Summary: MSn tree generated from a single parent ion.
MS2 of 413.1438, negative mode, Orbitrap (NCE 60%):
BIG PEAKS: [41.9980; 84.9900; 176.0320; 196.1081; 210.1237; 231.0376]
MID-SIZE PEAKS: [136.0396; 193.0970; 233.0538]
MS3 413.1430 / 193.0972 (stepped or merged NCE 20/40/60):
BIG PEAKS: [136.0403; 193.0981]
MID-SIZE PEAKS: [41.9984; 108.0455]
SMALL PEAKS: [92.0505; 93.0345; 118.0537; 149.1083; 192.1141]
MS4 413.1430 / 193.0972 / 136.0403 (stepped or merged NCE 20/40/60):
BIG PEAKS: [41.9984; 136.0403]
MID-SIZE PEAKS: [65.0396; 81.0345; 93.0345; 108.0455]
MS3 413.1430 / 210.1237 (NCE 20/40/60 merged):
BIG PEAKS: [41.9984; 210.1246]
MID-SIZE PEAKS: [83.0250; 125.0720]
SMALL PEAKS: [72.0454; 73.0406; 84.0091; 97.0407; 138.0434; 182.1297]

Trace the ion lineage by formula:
C18H20F3N4O4-, minus C8H7F3N2O2 gives C10H13N2O2-, minus C3H7N gives C7H6NO2-
Selected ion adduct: [M-H]-
Predicted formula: C18H21F3N4O4
Structure, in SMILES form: CCN1CCC2(CC1)NC(=O)N(CC(=O)Nc1ccc(OC(F)(F)F)cc1)C2=O
